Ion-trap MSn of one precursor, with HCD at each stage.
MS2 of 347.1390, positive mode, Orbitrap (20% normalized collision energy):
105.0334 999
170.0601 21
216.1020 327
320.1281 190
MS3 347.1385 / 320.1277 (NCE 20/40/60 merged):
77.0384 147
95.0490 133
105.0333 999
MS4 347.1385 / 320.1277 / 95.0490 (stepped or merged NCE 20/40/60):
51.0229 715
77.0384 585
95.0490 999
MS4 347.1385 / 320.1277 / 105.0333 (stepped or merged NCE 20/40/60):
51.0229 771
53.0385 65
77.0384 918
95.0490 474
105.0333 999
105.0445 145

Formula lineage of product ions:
C21H19N2O3+, minus CHN gives C20H18NO3+, minus C13H13NO2 gives C7H5O+
adduct: [M+H]+
formula: C21H18N2O3
smiles: CCOC(=O)CC1(C#N)c2ccccc2C=CN1C(=O)c1ccccc1
name: ethyl(2-benzoyl-1-cyano-1,2-dihydro-1-isoquinolinyl)acetate
